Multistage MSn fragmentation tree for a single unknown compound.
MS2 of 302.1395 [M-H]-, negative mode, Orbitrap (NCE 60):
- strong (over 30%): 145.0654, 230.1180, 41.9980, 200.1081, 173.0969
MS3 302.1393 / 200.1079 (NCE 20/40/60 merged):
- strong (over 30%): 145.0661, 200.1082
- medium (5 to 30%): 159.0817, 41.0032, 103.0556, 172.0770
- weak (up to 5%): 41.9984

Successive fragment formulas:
C17H20NO4-, minus C4H6O3 gives C13H14NO-
{"formula": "C17H21NO4", "smiles": "O=C(O)C1(NC(=O)c2ccc(C3CCC3)cc2)CCOCC1"}
